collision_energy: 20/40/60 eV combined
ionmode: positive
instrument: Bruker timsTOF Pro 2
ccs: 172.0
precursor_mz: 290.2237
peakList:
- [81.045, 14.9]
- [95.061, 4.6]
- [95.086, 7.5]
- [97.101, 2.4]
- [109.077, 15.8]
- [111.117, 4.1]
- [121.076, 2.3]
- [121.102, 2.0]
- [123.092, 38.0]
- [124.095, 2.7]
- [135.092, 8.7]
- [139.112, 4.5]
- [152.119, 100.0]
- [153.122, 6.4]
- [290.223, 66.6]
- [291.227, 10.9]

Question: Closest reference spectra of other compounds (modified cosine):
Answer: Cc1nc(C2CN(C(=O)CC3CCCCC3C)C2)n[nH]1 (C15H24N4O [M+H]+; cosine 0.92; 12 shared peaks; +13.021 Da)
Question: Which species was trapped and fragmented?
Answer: [M+H]+
Question: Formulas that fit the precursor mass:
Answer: C15H32NO2P (-2.2 ppm), C17H27N3O (+3.5 ppm), C10H24FN9 (+8.8 ppm); 6 CHNOPSFCl formulas within 10 ppm
Question: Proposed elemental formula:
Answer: C17H27N3O
Question: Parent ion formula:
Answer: C17H28N3O+
Question: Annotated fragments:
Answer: 152.119 C8H14N3+, 123.092 C7H11N2+, 109.077 C6H9N2+
Question: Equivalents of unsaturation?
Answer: 6
Question: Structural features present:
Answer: amide, pyrazole
Question: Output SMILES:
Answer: CC1Cc2[nH]ncc2CN(C(=O)CC2CCCCC2C)C1
